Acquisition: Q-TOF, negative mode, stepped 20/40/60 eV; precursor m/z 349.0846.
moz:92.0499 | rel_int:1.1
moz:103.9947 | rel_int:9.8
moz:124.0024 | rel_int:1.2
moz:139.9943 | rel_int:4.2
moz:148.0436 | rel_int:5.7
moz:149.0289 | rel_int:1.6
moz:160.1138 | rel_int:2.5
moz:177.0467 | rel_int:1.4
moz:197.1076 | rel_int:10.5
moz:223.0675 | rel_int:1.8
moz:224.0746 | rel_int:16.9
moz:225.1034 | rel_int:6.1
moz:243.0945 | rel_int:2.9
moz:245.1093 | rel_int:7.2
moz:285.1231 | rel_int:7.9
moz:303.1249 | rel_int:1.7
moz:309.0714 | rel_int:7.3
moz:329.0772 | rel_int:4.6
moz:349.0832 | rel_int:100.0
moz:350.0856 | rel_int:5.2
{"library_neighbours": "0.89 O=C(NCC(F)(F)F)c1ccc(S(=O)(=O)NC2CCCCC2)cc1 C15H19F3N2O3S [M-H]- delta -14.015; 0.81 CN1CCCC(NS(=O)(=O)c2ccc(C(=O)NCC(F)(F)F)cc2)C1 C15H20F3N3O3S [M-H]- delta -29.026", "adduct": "[M-H]-", "formula": "C14H17F3N2O3S", "groups": "amide; sulfonamide; benzene ring; trifluoromethyl", "smiles": "O=C(NCC(F)(F)F)c1ccc(S(=O)(=O)NC2CCCC2)cc1"}
